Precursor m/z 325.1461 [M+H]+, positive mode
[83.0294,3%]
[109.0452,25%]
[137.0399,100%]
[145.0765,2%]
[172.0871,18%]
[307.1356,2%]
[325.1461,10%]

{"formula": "C18H17FN4O", "precursor_ion": "C18H18FN4O+", "fragments": "172.0871 C10H10N3+; 137.0399 C8H6FO+; 109.0452 C7H6F+", "rdbe": "12", "smiles": "O=C(NCCc1cnn(-c2ccccc2)n1)c1cccc(C)c1F", "instrument": "Orbitrap ID-X", "collision_energy": "NCE 20/30/60 merged"}
